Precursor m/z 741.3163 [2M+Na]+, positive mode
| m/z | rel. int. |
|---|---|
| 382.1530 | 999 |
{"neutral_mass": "359.1634", "formula": "C22H21N3O2", "instrument": "Bruker timsTOF Pro 2", "collision_energy": "20 eV", "ccs": "286.4"}
